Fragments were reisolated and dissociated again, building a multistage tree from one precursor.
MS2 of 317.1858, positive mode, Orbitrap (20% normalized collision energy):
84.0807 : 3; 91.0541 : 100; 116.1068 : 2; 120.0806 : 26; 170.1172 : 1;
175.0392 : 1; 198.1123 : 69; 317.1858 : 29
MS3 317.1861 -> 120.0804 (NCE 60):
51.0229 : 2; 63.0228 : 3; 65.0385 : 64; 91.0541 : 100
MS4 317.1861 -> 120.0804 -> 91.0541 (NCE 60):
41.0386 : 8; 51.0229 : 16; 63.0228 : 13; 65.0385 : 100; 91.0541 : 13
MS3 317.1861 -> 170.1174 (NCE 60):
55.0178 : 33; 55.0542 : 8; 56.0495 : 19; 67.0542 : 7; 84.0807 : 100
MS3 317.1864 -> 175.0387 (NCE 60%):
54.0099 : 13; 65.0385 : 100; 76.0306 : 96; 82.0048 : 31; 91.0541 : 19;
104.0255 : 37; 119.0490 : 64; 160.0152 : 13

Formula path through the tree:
C18H25N2O3+ -(C10H15NO3)-> C8H10N+ -(CH3N)-> C7H7+
C18H25N2O3+ -(C9H9NO)-> C9H16NO2+
1. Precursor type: [M+H]+
2. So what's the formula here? C18H24N2O3
3. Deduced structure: COC1CCCN(C(=O)C2CC(=O)N(Cc3ccccc3)C2)C1
